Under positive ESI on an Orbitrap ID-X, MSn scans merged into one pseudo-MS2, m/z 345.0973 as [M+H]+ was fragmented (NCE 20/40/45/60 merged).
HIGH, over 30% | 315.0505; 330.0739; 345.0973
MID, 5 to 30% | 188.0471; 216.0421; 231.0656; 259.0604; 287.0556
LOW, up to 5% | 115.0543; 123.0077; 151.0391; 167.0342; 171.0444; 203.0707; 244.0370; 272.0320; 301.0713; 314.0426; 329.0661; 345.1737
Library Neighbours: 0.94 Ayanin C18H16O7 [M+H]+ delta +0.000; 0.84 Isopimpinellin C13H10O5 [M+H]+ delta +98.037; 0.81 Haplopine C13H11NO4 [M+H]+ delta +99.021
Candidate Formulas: C14H21ClN4S2 (+1.2 ppm), C18H16O7 (+1.2 ppm), C10H19F2N4O3PS (+4.9 ppm); 45 CHNOPSFCl formulas within 5 ppm
Formula: C18H16O7
Fragments: 330.0739 C17H14O7+; 315.0505 C16H11O7+; 287.0556 C15H11O6+
Rdbe: 11
Class: Flavonoids / O-methylated flavonoids
Smiles: o1c(-c2ccc(O)c(OC)c2)c(OC)c(=O)c2c(O)cc(OC)cc12
Name: Pachypodol
Reported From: Pogostemon cablin, Physalis coztomatl, Melicope viticina, Melicope semecarpifolia and 28 more
